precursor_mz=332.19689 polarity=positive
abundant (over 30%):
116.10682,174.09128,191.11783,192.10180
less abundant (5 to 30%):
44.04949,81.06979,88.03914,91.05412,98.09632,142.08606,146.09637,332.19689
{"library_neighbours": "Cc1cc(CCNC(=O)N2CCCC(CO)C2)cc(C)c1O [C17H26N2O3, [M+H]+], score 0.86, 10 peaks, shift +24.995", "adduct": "[M+H]+", "candidate_formulas": "C18H25N3O3 (+0.1 ppm), C13H28F3N3OS (-2.7 ppm), C15H26FN3O4 (-3.4 ppm), C16H30NO4P (-4.9 ppm); 14 CHNOPSFCl formulas within 5 ppm", "formula": "C18H25N3O3", "groups": "lactam, alcohol, urea, benzene ring, piperidine", "smiles": "O=C(NCc1cccc(N2CCCC2=O)c1)N1CCCC(CO)C1", "instrument": "Orbitrap ID-X, MSn scans merged into one pseudo-MS2", "collision_energy": "stepped or merged NCE 20/30/40/60"}
